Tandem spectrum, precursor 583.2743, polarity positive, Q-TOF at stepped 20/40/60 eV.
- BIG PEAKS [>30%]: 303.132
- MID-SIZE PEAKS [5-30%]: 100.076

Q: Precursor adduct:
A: [2M+Na]+
Q: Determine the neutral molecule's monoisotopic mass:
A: 280.1423
Q: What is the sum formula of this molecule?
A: C14H20N2O4
Q: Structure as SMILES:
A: CN(C)C(=O)CCOC(=O)c1noc2c1CCCCC2
